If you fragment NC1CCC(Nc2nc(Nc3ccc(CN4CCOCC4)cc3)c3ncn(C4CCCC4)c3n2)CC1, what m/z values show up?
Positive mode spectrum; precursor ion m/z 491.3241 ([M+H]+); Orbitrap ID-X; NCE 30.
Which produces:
strong (>30%): 404.256 [C23H30N7+]
medium (5-30%): 168.080 169.084 387.229 [C23H27N6+] 309.182 [C17H21N6+] 112.112 81.069 [C6H9+] 307.166 [C17H19N6+] 380.070
weak (<5%): 119.085 98.096 [C6H12N+] 96.080 [C6H10N+]
